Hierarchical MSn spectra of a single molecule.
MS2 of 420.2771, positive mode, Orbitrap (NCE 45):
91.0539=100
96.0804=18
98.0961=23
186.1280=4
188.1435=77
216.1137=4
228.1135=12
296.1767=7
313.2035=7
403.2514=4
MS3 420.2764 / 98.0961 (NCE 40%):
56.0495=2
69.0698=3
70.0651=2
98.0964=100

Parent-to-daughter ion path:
C25H34N5O+, minus C19H22N4O gives C6H12N+
Q: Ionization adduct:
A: [M+H]+
Q: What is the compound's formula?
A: C25H33N5O
Q: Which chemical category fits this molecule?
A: Benzylpiperidines
Q: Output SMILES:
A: CC1CN(CC2CCN(Cc3ccccc3)CC2)C(=O)N(c2cccc(C(=N)N)c2)C1
